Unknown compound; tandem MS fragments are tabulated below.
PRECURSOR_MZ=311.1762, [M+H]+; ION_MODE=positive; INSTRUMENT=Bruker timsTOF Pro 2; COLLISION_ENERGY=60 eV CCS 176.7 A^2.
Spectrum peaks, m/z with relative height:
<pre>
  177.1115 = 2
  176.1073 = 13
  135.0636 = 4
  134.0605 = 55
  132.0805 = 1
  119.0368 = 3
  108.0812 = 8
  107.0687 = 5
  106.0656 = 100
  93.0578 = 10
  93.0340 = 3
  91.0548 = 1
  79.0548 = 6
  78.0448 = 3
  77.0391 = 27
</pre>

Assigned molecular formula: C19H22N2O2
Enter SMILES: CN(C(=O)CCCC(=O)N(C)c1ccccc1)c1ccccc1
Identity: N,N'-dimethyl-N,N'-diphenylpentanediamide
